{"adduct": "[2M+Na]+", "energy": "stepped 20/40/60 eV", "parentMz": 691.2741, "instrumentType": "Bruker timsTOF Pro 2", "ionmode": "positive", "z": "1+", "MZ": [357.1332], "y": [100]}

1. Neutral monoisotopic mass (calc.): 334.1430
2. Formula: C19H18N4O2
3. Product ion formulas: 357.1332 C19H18N4NaO2+
